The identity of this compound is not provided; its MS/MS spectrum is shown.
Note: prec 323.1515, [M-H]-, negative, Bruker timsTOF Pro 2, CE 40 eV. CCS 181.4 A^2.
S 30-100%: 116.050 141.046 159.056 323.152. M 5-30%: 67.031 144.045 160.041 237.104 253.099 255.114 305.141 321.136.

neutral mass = 324.1586
precursor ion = C18H19N4O2-
fragments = 305.141 C18H17N4O-; 159.056 C9H7N2O-; 141.046 C9H5N2-; 116.050 C8H6N-; 67.031 C3H3N2-
neutral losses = H2O (water) to 305.141
formula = C18H20N4O2
smiles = C1C(Cn2cccn2)CC(O)C1NC(=O)c1cccc2cc[nH]c12
